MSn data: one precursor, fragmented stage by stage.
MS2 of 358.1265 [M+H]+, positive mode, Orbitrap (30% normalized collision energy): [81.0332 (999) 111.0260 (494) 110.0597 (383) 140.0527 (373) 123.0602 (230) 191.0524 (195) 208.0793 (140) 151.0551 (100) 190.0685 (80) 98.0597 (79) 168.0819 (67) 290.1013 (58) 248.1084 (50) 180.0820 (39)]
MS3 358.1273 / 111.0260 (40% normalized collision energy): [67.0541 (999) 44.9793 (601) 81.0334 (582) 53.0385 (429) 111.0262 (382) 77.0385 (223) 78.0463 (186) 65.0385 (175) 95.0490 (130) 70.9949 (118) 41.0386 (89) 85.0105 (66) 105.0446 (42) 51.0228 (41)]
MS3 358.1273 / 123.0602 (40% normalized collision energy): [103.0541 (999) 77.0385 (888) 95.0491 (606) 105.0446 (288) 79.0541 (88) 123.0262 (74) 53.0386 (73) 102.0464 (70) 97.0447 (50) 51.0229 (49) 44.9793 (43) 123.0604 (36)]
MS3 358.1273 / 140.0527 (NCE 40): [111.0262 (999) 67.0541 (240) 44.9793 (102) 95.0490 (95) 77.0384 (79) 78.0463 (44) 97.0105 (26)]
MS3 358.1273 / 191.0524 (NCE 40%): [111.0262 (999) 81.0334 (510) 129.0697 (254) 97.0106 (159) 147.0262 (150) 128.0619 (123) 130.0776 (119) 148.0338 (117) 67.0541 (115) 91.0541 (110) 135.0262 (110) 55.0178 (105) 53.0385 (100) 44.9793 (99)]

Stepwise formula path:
C20H21FNO2S+, minus C14H14FNO2 gives C6H7S+
C20H21FNO2S+, minus C12H13NO2S gives C8H8F+
C20H21FNO2S+, minus C13H11FO2 gives C7H10NS+
C20H21FNO2S+, minus C9H10FNO gives C11H11OS+
{"formula": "C20H20FNO2S", "smiles": "O=C(CCc1ccccc1F)N(CCc1cccs1)Cc1ccoc1"}
